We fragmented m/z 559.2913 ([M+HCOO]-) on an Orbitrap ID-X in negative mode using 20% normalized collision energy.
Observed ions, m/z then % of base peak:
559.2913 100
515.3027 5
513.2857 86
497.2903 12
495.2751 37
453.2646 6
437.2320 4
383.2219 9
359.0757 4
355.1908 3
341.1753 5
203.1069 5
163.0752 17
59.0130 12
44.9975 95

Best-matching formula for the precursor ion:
C31H43O9-
Top-ranked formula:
C30H42O7
Please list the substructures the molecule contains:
ketone; alcohol; steroid-type tetracycle
SMILES:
CC(C)(O)C=CC(=O)C(C)(O)C1C(O)CC2(C)C3CC=C4C(C=C(O)C(=O)C4(C)C)C3(C)C(=O)CC12C
Which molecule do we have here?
Cucurbitacin I
Organism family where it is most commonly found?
Cucurbitaceae
